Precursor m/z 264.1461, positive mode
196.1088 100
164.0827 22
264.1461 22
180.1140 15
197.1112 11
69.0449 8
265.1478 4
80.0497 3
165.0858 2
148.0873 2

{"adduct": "[M+H]+", "neutral_mass": "263.1382", "formula": "C12H17N5O2", "smiles": "C1(OC)CC(c2ncc[nH]2)N(Cc2nc(C)no2)C1", "name": "5-{[(4R)-2-(1H-imidazol-2-yl)-4-methoxypyrrolidin-1-yl]methyl}-3-methyl-1,2,4-oxadiazole", "instrument": "Bruker timsTOF Pro 2", "collision_energy": "20 eV", "ccs": "155.6"}
